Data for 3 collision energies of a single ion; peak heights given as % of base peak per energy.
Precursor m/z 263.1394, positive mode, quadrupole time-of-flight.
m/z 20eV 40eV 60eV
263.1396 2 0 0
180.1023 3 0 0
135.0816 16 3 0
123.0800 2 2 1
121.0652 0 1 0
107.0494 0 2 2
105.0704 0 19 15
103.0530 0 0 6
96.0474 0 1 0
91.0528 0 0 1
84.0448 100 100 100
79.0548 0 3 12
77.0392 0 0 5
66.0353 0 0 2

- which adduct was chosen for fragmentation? [M+H]+
- Give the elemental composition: C14H18N2O3
- Give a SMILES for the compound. Cc1cccc(C)c1OCC(=O)NC1CNC(=O)C1
